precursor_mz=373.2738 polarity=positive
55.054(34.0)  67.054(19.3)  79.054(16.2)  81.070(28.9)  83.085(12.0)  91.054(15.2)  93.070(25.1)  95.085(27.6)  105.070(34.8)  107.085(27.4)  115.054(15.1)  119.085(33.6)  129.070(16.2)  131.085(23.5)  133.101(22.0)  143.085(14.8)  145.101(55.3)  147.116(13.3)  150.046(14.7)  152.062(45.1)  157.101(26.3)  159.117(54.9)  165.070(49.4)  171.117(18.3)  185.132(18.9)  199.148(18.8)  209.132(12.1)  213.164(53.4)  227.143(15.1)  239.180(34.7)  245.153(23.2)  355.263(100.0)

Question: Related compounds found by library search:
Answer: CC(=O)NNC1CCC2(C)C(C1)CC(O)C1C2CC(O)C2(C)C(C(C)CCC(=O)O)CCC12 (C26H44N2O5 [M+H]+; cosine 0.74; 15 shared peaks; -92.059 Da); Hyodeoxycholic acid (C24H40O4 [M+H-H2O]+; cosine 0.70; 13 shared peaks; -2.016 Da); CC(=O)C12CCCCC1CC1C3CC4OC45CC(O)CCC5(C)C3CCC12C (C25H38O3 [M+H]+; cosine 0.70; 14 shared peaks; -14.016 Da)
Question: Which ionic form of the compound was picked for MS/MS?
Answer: [M+H-2H2O]+
Question: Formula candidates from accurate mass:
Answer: C24H40O5 (+0.2 ppm), C21H41FO6 (-2.6 ppm), C25H36N4O (-3.1 ppm); 15 CHNOPSFCl formulas within 5 ppm
Question: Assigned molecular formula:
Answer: C24H40O5
Question: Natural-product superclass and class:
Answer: Terpenoids; Steroids
Question: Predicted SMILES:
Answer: CC(CCC(=O)O)C1CCC2C3C(O)CC4CC(O)CCC4(C)C3CC(O)C12C
Question: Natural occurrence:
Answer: Homo sapiens, Caenorhabditis elegans
Question: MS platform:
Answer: Orbitrap ID-X, MSn scans merged into one pseudo-MS2
Question: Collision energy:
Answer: stepped or merged NCE 20/30/40/60
